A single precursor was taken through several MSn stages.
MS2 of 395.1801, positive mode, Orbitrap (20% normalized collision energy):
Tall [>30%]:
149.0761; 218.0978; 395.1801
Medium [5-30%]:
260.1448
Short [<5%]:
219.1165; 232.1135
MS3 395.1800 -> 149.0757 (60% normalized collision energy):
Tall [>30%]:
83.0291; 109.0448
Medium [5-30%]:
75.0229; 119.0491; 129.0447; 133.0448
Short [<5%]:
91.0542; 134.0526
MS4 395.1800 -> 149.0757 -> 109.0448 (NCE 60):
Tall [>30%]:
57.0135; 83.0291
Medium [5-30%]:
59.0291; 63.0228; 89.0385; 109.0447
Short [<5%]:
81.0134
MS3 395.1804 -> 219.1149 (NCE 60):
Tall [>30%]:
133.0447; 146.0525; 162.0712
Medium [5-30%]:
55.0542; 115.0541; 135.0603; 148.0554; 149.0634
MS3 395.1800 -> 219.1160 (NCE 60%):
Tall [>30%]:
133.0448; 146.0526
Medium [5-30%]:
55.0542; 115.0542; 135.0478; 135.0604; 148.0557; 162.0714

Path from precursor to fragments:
C20H28FN2O3S+ -(C10H18N2O3S)-> C10H10F+ -(C3H4)-> C7H6F+
C20H28FN2O3S+ -(C11H9FO)-> C9H19N2O2S+
{"adduct": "[M+H]+", "formula": "C20H27FN2O3S", "smiles": "C(=O)(N1CCC(N2CCS(=O)(=O)CC2)CC1)C1(c2cccc(F)c2)CCC1"}
